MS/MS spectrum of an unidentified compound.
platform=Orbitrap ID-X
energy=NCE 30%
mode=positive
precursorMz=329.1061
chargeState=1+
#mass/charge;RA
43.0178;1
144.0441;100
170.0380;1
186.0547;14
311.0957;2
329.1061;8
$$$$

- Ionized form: [M+H]+
- Ion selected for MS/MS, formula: C16H17N4O2S+
- What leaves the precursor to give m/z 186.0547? C5H9N3S
- Which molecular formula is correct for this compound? C16H16N4O2S
- Sum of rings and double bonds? 11
- Which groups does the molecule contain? amide, benzene ring
- Best-matching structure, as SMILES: c1(-c2ccccc2)noc(C)c1C(=O)Nc1nnc(C(C)C)s1
